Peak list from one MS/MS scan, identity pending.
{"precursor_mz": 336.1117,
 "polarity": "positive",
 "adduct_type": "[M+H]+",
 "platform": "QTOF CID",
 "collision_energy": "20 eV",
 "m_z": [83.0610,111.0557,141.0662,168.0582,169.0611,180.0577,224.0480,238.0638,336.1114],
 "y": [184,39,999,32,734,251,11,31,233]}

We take [M+H]+, so the intact neutral weighs 336.1117 - 1.0073 = 335.1044 Da.
Mass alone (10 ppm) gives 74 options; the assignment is C16H18ClN3O3, error +2.3 ppm, RDBE 9.
Assigned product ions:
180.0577 C10H11ClN+, loss of C6H8N2O3
169.0611 C7H9N2O3+, loss of C9H10ClN
141.0662 C6H9N2O2+, loss of C10H10ClNO
111.0557 C5H7N2O+, loss of C11H12ClNO2
83.0610 C4H7N2+, loss of C12H12ClNO3
Here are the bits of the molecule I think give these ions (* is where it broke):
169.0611 *C(=O)COCc1nc(CC)no1
141.0662 *COCc1nc(CC)no1
111.0557 *Cc1nc(CC)no1
Result: 1-(8-chloro-1,2,3,4-tetrahydroquinolin-1-yl)-2-[(3-ethyl-1,2,4-oxadiazol-5-yl)methoxy]ethan-1-one | C16H18ClN3O3 | CCc1noc(COCC(=O)N2CCCc3cccc(Cl)c32)n1
